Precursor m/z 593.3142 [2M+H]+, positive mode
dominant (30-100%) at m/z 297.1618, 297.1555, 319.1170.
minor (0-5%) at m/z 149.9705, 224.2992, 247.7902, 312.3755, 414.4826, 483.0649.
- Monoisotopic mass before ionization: 296.1525
- What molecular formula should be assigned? C18H20N2O2
- Precursor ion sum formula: C36H41N4O4+
- Instrument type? Bruker timsTOF Pro 2
- Energy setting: 20 eV
- Collision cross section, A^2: 246.0
